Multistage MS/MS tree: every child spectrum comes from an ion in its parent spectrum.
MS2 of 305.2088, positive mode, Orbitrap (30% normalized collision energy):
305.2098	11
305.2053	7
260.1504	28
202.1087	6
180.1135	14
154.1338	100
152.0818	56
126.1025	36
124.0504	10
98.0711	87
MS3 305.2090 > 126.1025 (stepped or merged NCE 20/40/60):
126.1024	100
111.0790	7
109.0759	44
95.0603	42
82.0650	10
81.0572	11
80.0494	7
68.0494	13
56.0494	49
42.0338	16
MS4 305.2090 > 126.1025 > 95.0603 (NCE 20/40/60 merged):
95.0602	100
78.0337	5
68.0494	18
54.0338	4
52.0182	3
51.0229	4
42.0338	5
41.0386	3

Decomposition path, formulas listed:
C15H25N6O+ -(C9H13N3O)-> C6H12N3+ -(CH5N)-> C5H7N2+
Q: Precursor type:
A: [M+H]+
Q: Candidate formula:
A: C15H24N6O
Q: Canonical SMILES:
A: CCC(C)n1nc(NC(=O)Nc2c(C)nn(C)c2C)cc1C
